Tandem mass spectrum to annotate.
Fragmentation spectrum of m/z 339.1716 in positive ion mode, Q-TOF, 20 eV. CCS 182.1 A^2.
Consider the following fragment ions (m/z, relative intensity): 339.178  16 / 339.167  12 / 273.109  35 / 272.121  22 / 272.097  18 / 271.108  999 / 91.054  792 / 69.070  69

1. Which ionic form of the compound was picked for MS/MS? [M+H]+
2. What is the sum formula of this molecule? C20H22N2O3
3. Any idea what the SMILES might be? Cc1nc(C(=O)N(Cc2ccccc2)C(C)C2CC2)ccc1C(=O)O
